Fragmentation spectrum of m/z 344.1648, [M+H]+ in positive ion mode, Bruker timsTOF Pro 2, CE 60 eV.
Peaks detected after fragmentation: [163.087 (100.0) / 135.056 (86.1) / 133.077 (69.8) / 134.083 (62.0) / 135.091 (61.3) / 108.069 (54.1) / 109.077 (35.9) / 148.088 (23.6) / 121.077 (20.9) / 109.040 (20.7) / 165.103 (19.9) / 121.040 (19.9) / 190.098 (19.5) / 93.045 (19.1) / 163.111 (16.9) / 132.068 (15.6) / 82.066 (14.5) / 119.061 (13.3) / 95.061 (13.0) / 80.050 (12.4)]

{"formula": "C15H25N3O4S", "smiles": "Cc1nc(C2CCCN(S(=O)(=O)CCC(C)C)C2)[nH]c1C(=O)O"}
